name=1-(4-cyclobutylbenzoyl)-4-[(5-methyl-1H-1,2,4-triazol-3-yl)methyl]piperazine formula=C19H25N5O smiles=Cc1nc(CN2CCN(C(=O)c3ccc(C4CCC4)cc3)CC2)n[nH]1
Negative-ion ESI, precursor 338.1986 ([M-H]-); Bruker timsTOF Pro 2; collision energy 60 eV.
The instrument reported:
82.0412 4
95.0497 100
96.0576 10
103.0551 40
121.0657 5
131.0863 3
137.0841 15
145.0654 3
146.0601 10
172.0800 3
215.1189 19
Ion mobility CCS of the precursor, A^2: 199.2
